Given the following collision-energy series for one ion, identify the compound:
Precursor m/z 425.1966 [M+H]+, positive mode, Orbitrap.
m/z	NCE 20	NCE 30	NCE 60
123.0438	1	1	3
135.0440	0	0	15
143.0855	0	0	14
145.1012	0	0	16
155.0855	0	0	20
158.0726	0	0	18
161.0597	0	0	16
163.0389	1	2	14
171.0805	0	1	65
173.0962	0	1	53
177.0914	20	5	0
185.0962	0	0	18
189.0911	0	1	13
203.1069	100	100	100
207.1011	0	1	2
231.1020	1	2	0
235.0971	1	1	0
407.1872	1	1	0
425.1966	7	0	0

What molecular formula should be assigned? C25H28O6. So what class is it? Phenylpropanoids and polyketides / Stilbenes. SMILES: COc1c(CC(=O)c2cc3c(cc2O)OC(C)(C)C(O)C3)ccc2c1C=CC(C)(C)O2. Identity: Dihydromunduletone.
